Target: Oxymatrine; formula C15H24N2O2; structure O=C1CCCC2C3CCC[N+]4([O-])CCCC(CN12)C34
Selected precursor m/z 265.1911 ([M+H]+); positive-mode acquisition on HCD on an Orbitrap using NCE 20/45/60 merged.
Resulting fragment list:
BEGIN PEAKS
265.1914=100% (C15H25N2O2+);
205.1340=16% (C12H17N2O+);
136.1123=14% (C9H14N+);
148.1123=14% (C10H14N+);
247.1811=12% (C15H23N2O+);
150.1280=9% (C10H16N+);
98.0965=7% (C6H12N+);
177.0774=6%;
137.1201=6% (C9H15N+);
84.0808=4% (C5H10N+);
176.1075=4% (C11H14NO+);
120.0810=4% (C8H10N+);
161.0838=4% (C10H11NO+);
177.1390=3% (C11H17N2+);
133.0888=3% (C9H11N+);
112.0759=3% (C6H10NO+)
END PEAKS
